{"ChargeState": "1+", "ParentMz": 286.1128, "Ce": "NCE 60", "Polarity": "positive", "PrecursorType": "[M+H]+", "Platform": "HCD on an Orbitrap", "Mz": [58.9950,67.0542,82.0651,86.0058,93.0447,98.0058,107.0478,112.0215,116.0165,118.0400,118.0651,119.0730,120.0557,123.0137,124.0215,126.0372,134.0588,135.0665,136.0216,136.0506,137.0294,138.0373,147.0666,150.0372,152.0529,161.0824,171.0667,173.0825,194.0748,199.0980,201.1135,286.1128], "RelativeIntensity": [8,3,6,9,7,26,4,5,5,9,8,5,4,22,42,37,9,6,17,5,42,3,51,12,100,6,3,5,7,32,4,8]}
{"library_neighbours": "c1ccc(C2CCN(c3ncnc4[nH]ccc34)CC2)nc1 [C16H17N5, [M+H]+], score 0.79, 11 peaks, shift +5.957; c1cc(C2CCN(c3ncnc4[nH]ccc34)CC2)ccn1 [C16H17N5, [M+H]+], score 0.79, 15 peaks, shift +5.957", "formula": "C14H15N5S", "precursor_ion": "C14H16N5S+", "fragments": "152.0529 C8H10NS+; 147.0666 C7H7N4+; 137.0294 C7H7NS+", "smiles": "c1csc(C2CCN(c3ncnc4[nH]ccc34)CC2)n1"}
